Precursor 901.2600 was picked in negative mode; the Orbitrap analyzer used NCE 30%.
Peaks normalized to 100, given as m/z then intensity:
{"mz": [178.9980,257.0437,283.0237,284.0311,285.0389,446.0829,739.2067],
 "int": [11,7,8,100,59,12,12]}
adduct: [M-H]-
formula: C39H50O24
smiles: CC1OC(OCC2OC(Oc3c(-c4ccc(O)cc4)oc4cc(OC5OC(CO)C(O)C(O)C5OC5OC(C)C(O)C(O)C5O)cc(O)c4c3=O)C(O)C(O)C2O)C(O)C(O)C1O
